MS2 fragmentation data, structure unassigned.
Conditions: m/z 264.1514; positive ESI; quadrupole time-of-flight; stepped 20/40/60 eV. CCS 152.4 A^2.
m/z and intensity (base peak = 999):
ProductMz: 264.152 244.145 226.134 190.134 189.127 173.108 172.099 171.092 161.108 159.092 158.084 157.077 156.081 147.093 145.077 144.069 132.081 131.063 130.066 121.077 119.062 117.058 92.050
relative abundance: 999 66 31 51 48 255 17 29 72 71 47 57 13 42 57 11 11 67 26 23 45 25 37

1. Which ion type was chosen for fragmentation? [M+H]+
2. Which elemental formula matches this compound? C14H18FN3O
3. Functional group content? amide, aniline nitrogen, pyridine, pyrrolidine
4. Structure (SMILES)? O=C(CCF)N1Cc2ncccc2N2CCCC2C1
